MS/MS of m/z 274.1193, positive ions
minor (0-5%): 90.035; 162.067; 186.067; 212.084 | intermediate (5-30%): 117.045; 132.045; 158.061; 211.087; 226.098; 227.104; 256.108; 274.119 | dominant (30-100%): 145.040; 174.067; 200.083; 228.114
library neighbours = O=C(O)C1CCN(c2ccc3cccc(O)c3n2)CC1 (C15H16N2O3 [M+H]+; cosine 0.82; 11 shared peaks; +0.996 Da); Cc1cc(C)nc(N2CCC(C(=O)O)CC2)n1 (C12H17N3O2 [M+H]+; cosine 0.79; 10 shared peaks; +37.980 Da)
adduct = [M+H]+
formula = C14H15N3O3
neutral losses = H2O (water) to 256.108, CH2O2 (formic acid (or H2O + CO)) to 228.114
name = 1-(4-oxo-3,4-dihydroquinazolin-2-yl)piperidine-4-carboxylic acid
smiles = [nH]1c(N2CCC(C(=O)O)CC2)nc2ccccc2c1=O
instrument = Bruker timsTOF Pro 2
collision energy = 40 eV
ccs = 162.4
